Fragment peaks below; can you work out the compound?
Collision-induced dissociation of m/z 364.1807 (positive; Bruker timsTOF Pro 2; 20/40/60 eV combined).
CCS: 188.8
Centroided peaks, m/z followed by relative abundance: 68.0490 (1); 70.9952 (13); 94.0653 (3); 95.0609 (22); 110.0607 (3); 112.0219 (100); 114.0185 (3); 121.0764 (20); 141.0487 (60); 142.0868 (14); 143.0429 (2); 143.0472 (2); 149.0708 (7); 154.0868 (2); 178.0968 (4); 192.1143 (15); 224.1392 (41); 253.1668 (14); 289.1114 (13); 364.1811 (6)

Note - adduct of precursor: [M+H]+. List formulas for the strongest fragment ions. 253.1668 C12H21N4O2+, 224.1392 C11H18N3O2+, 192.1143 C10H14N3O+, 142.0868 C7H12NO2+, 141.0487 C6H9N2S+, 121.0764 C7H9N2+, 112.0219 C5H6NS+, 95.0609 C5H7N2+. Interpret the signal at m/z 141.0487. C6H9N2S+. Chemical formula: C17H25N5O2S. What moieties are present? lactam, methoxy, secondary amine, pyrazole, thiazole. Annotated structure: COCCN1C(=O)CC(CNCc2cnc(C)s2)C1c1cnn(C)c1.
